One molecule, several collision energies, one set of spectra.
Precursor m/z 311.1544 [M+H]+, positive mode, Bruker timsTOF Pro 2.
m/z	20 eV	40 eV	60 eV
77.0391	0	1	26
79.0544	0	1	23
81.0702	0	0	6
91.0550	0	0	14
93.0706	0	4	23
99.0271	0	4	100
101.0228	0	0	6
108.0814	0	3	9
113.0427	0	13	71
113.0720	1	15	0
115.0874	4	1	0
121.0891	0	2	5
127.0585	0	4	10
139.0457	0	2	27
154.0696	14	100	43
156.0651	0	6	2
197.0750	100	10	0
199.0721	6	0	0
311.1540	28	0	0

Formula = C14H22N4O2S
Smiles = CC1CN(C(=O)NCc2nc(C(C)(C)C)cs2)CC(=O)N1
